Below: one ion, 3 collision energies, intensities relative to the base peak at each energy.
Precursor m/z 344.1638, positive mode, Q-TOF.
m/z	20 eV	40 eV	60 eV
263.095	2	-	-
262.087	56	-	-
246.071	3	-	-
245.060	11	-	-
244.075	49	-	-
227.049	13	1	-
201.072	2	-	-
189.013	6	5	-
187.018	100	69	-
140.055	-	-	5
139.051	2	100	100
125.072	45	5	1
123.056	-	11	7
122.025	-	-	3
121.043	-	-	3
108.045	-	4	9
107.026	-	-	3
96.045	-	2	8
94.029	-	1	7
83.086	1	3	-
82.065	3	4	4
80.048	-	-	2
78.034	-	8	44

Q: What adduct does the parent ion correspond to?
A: [M+H]+
Q: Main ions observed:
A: 262.087 C9H16N3O4S+, 245.060 C9H13N2O4S+, 244.075 C9H14N3O3S+, 227.049 C9H11N2O3S+, 125.072 C6H9N2O+, 123.056 C6H7N2O+, 78.034 C5H4N+
Q: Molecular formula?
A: C15H25N3O4S
Q: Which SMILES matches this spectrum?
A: CC(O)CN(C1CCCCC1)S(=O)(=O)c1cc(C(N)=O)n(C)c1
